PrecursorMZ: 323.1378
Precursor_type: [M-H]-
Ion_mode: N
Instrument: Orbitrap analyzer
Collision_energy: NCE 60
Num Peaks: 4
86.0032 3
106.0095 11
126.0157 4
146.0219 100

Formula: C17H19F3N2O
Smiles: O=C(Nc1ccc(F)c(F)c1F)NC12CC3CC(CC(C3)C1)C2
